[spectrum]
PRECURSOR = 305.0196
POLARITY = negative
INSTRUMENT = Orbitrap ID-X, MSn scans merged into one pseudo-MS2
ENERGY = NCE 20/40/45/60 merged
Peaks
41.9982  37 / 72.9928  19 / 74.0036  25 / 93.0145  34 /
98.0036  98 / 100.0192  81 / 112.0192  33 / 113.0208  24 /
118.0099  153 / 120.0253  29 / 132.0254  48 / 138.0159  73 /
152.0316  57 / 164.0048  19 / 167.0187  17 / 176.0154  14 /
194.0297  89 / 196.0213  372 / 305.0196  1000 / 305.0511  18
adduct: [M-H]-
neutral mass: 306.0275
candidate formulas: C7H16FN2O4PS2 (-1.4 ppm), C14H8F2N2O2S (-1.9 ppm), C16H6N2O5 (-2.6 ppm), C9H17ClFO4PS (+3.6 ppm), C16H12ClFOS (-4.1 ppm); 43 CHNOPSFCl formulas within 5 ppm
formula: C14H8F2N2O2S
fragments: 194.0297 C9H4F2N2O-; 138.0159 C7H2F2N-; 118.0099 C7HFN-; 93.0145 C6H2F-; 41.9982 CNO-
groups: amide; benzene ring; thiophene; aryl fluoride
name: 3,5-DIFLUORO-N-[3-(THIOPHEN-2-YL)-1,2-OXAZOL-5-YL]BENZAMIDE
smiles: c1(C(=O)Nc2cc(-c3cccs3)no2)cc(F)cc(F)c1
